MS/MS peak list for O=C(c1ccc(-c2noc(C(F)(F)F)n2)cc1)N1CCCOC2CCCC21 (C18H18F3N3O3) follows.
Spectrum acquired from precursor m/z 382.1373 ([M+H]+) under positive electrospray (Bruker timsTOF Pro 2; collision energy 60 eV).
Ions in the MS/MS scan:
30-100% | 90.034, 116.037, 144.032, 241.023
5-30% | 67.055, 68.995, 75.023, 118.029, 127.029, 135.036, 158.021, 163.031, 165.026, 185.033, 193.021, 213.027
CCS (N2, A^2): 189.9
